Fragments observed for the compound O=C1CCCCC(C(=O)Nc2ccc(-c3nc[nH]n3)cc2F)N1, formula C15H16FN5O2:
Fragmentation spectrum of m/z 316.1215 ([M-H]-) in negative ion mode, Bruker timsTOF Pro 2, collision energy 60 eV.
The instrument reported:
mz: [143.026, 149.043, 185.047, 156.035, 157.042, 135.036, 210.042, 224.071, 212.059, 177.058, 115.029, 176.050]
height: [100, 58, 50, 41, 39, 28, 28, 25, 25, 23, 16, 15]
label: ["C8H3N2O-", "C9H6FO-", null, null, null, null, null, null, null, null, null, null]
